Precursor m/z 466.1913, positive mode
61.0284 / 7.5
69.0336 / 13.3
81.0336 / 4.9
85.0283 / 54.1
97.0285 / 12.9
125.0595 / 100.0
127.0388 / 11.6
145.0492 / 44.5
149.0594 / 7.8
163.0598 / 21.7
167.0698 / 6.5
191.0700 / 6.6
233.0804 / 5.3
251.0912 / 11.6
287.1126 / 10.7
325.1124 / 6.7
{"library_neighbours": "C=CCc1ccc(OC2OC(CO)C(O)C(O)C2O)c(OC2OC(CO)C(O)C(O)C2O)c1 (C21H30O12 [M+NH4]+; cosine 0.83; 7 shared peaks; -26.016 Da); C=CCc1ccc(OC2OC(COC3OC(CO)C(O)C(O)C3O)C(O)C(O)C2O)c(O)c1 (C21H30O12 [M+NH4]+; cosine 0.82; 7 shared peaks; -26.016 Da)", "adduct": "[M+NH4]+", "formula": "C19H28O12", "fragments": "163.0598 C6H11O5+, 145.0492 C6H9O4+, 125.0595 C7H9O2+, 85.0283 C4H5O2+, 69.0336 C4H5O+", "name": "Orcinol gentiobioside", "smiles": "Cc1cc(O)cc(OC2OC(COC3OC(CO)C(O)C(O)C3O)C(O)C(O)C2O)c1", "instrument": "Orbitrap ID-X", "collision_energy": "NCE 15/20/60 merged"}
